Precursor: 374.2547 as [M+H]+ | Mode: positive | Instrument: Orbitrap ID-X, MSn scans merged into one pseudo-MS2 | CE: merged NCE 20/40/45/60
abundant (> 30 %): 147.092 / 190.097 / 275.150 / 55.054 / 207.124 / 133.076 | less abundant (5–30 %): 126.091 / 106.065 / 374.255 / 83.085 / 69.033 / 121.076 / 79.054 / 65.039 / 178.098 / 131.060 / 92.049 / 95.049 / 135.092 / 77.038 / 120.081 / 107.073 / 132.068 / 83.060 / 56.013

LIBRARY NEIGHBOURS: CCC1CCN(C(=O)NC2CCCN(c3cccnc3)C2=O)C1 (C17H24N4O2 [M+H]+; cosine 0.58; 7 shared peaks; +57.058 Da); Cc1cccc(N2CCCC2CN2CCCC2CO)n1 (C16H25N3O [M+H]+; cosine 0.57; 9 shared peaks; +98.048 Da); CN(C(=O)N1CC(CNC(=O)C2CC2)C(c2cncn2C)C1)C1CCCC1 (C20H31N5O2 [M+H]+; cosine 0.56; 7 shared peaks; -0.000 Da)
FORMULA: C20H31N5O2
SMILES: c1ncc(C2CN(C(=O)N3CCC(C)CC3)CC2CNC(=O)C2CC2)n1C
